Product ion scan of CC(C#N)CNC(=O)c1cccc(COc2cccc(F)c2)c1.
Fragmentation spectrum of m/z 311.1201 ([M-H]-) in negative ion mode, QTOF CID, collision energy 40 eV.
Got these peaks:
- >30%: 111.0255 [C6H4FO-]; 133.0535 [C8H7NO-]
- 5-30%: 95.0312 [C6H4F-]; 102.0345 [C7H4N-]; 146.0608 [C9H8NO-]; 148.0408 [C8H6NO2-]; 200.0957 [C12H12N2O-]
- <5%: 120.0441 [C7H6NO-]; 120.0480; 132.0435 [C8H6NO-]; 201.0681 [C11H9N2O2-]; 201.0731 [C13H10FO-]; 226.0648
Collision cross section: 182.2
